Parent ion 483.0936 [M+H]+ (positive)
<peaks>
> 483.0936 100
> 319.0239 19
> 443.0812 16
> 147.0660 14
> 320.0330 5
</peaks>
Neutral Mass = 482.0870
Candidate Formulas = C16H16FN8O7P (-0.1 ppm), C16H21F6N2O4PS (-0.1 ppm), C23H14ClF3N6O (-1.3 ppm), C21H18F3N2O6P (+1.8 ppm), C18H19FN6O5S2 (+4.3 ppm); 247 CHNOPSFCl formulas within 5 ppm
Formula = C23H14ClF3N6O
Smiles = [O-][n+]1cccc(-c2nc3c(Cl)cccc3cc2C(Nc2ncnc3cccnc23)C(F)(F)F)c1
Name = Seletalisib
Instrument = Orbitrap ID-X
Collision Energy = NCE 20
